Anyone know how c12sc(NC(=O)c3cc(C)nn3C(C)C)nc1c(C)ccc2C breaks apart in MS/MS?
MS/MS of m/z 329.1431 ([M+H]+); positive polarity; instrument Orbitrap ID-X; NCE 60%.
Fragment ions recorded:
# Strong
109.0392 [C5H5N2O+]
# Medium
202.0430 / 179.0636 [C9H11N2S+] / 151.0862 [C8H11N2O+] / 205.0428 [C10H9N2OS+]
# Weak
53.0383
